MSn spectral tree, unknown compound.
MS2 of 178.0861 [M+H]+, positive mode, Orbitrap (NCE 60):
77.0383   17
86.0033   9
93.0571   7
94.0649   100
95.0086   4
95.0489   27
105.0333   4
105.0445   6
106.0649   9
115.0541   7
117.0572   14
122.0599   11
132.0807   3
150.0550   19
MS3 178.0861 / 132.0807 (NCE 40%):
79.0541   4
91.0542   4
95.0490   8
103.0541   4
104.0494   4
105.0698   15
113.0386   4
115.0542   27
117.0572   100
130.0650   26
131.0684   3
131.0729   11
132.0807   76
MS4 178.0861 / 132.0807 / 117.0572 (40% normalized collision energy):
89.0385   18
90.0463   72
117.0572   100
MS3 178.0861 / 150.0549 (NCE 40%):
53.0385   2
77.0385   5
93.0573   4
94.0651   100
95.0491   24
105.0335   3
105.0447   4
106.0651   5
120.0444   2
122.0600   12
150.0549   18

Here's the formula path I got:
C10H12NO2+, minus CH2O2 gives C9H10N+, minus CH3 gives C8H7N+
C10H12NO2+, minus C2H4 gives C8H8NO2+
Formula: C10H11NO2
Smiles: O=C(O)c1cccc2c1CCCN2
